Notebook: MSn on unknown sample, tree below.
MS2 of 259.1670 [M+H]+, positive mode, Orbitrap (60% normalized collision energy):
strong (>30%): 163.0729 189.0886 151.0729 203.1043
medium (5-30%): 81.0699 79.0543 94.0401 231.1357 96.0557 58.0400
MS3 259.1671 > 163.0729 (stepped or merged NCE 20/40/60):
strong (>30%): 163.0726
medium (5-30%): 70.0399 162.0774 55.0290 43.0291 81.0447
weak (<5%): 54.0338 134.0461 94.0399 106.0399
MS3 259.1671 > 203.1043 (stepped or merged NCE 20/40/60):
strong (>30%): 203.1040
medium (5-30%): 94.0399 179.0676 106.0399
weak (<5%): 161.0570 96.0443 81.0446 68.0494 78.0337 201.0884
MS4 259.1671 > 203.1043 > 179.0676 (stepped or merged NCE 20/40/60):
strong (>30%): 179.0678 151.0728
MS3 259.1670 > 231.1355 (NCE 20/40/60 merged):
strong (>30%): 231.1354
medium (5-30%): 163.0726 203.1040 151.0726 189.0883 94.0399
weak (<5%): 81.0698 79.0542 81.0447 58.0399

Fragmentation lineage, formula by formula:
C13H19N6+ -(C7H12)-> C6H7N6+
C13H19N6+ -(C4H8)-> C9H11N6+
C13H19N6+ -(C2H4)-> C11H15N6+
Write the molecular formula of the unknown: C13H18N6. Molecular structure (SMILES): c1(-c2nnc(N3CC4CCC4C3)n2CC)ccn[nH]1.
